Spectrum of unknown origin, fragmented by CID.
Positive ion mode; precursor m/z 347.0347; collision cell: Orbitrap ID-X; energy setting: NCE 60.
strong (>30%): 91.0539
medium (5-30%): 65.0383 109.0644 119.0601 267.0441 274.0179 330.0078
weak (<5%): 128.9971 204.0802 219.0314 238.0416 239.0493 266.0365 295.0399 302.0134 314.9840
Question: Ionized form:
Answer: [M+H]+
Question: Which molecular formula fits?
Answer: C17H12Cl2N2O2
Question: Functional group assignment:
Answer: amide, benzene ring, aryl chloride
Question: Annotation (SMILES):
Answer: Cc1ccc(N=c2oc3c(Cl)cc(Cl)cc3cc2C(N)=O)cc1
